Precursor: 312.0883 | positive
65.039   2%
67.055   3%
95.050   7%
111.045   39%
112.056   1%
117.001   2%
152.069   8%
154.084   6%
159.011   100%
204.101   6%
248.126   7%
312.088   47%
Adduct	[M+H]+
Candidate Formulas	C12H16F3NO3S (+2.3 ppm), C10H13N7O3S (+3.1 ppm), C8H16F3NO8 (-5.7 ppm); 51 CHNOPSFCl formulas within 10 ppm
Formula	C12H16F3NO3S
Fragments	159.011 C6H7O3S+, 154.084 C6H11F3N+, 152.069 C6H9F3N+
Smiles	Cc1cc(S(=O)(=O)N2CC(C)(CC(F)(F)F)C2)c(C)o1
Instrument	Bruker timsTOF Pro 2
Collision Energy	stepped 20/40/60 eV
Ccs	160.2
